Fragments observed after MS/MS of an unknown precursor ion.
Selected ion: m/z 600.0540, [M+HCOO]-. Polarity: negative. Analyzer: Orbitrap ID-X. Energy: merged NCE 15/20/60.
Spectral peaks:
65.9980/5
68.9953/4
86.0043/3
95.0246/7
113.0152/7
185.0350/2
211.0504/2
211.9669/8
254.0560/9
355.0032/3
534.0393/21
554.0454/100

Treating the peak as [M+HCOO]- leaves a neutral of 600.0540 - 44.9982 = 555.0558 Da.
Accurate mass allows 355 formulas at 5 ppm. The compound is C22H17Cl2F6N3O3 (+1.2 ppm, 12 rings plus double bonds).
The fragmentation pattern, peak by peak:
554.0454 C22H16Cl2F6N3O3-, loss of formic acid from the adduct (CH2O2)
534.0393 C22H15Cl2F5N3O3-, loss of CH3FO2
113.0152 C4H2FN2O-, loss of C19H16Cl2F5NO4
95.0246 C4H3N2O-, loss of C19H15Cl2F6NO4
68.9953 CF3-, loss of C22H18Cl2F3N3O5
65.9980 C3NO-, loss of C20H18Cl2F6N2O4
What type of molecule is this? Benzoic acids and derivatives
Identification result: Fluralaner (C22H17Cl2F6N3O3) with SMILES Cc1cc(C2=NOC(c3cc(Cl)cc(Cl)c3)(C(F)(F)F)C2)ccc1C(=O)NCC(=O)NCC(F)(F)F.
